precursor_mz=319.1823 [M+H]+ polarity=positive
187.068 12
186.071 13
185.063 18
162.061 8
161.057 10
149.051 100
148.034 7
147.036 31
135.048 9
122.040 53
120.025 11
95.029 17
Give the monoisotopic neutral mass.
318.1744
Give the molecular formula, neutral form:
C18H23FN2O2
Key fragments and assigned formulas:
187.068 C11H8FN2+; 186.071 C12H9FN+; 185.063 C12H8FN+; 149.051 C8H6FN2+; 147.036 C8H4FN2+; 122.040 C7H5FN+; 120.025 C7H3FN+; 95.029 C6H4F+
Give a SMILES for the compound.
N#Cc1cc(F)ccc1N1CCC(OCC2CCCCO2)CC1
Instrument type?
Bruker timsTOF Pro 2
Which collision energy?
60 eV
CCS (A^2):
169.1
